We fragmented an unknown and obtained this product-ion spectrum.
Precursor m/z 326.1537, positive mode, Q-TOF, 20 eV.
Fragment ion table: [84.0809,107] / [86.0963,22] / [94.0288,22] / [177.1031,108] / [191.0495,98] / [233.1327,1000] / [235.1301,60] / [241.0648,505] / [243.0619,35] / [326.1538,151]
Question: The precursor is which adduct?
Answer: [M+H]+
Question: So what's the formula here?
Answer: C15H23N3O3S
Question: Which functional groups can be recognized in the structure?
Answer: amide; sulfonamide; piperidine
Question: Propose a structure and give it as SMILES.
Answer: O=C(c1ccc[nH]1)N1CCCC(S(=O)(=O)NC2CCCC2)C1
Question: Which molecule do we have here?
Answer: N-cyclopentyl-1-(1H-pyrrole-2-carbonyl)piperidine-3-sulfonamide
